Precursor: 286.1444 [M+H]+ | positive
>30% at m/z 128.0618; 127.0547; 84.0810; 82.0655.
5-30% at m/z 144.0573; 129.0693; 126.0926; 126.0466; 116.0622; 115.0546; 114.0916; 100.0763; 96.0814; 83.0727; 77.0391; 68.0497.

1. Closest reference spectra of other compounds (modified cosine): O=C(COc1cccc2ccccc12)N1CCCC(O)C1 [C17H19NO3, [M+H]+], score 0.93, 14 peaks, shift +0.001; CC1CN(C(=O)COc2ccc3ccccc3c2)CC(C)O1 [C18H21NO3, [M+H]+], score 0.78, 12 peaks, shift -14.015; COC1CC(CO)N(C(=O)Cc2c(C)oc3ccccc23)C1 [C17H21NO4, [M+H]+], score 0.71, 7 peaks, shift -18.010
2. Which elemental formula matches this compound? C17H19NO3
3. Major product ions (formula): 129.0693 C10H9+; 128.0618 C10H8+; 127.0547 C10H7+; 84.0810 C5H10N+; 82.0655 C5H8N+
4. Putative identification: 1-(3-hydroxypiperidin-1-yl)-2-(naphthalen-2-yloxy)ethan-1-one
5. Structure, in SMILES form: O=C(COc1ccc2ccccc2c1)N1CCCC(O)C1
6. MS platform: Bruker timsTOF Pro 2
7. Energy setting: 60 eV
8. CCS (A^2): 171.1
